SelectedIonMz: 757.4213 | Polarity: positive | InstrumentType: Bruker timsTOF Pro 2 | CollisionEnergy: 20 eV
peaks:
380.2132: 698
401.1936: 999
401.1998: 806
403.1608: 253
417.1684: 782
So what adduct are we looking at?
[2M+H]+
Write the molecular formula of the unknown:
C22H26N4O2
